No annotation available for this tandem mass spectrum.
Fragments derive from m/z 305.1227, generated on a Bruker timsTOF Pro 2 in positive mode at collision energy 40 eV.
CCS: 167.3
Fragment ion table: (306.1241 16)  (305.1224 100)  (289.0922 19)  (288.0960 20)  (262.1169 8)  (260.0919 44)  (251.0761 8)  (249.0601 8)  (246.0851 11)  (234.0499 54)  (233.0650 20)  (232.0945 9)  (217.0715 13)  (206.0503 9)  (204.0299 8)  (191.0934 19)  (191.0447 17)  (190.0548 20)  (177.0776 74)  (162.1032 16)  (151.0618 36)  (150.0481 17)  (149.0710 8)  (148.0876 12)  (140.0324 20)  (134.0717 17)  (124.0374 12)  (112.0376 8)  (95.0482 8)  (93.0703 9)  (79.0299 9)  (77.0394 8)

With [M+H]+ as the ion type, we get M = 305.1227 - 1.0073 = 304.1154.
41 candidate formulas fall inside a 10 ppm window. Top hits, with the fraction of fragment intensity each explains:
C12H15F3N4O2 +2.3 ppm, 70%
C10H12N10O2 +3.1 ppm, 56%
C12H18F2N4OS -5.0 ppm, 53%
The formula C12H15F3N4O2 best accounts for the observed fragments, at +2.3 ppm and RDBE 6.
Sub-formulas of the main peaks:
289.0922 C11H12F3N4O2+, loss of CH4
288.0960 C12H13F3N3O2+, loss of ammonia (H3N)
234.0499 C8H7F3N3O2+, loss of C4H9N
233.0650 C8H8F3N4O+, loss of C4H8O
217.0715 C10H9N4O2+, loss of C2H7F3
177.0776 C8H9N4O+, loss of C4H7F3O
151.0618 C6H7N4O+, loss of C6H9F3O
140.0324 C4H5F3NO+, loss of C8H11N3O
134.0717 C7H8N3+, loss of C5H8F3NO2
Bond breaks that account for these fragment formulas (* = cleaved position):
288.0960 *C(=O)c1ccc(N2CC(C(F)(F)F)OC(C)(C)C2)nn1
233.0650 *C(CN(*)c1ccc(C(N)=O)nn1)C(F)(F)F
Taken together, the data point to CC1(C)CN(c2ccc(C(N)=O)nn2)CC(C(F)(F)F)O1 (C12H15F3N4O2).
